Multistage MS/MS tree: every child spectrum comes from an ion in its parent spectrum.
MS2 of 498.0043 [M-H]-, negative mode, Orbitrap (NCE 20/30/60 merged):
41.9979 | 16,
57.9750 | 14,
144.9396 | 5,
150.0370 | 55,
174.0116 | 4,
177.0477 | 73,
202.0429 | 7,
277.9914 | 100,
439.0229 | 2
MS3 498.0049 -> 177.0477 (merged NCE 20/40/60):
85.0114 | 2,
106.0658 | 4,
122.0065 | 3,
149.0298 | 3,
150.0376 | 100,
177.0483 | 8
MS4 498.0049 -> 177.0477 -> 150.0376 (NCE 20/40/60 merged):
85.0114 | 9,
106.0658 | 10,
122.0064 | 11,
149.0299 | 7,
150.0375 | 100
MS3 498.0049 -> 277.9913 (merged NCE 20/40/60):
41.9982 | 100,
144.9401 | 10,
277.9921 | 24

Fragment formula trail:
C21H17BrN5OS2- -(C10H8N2S2)-> C11H9BrN3O-
What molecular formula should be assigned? C21H18BrN5OS2
Please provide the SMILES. N#Cc1c(NC(=S)NC(=O)c2ccc(Cn3cc(Br)cn3)cc2)sc2c1CCCC2
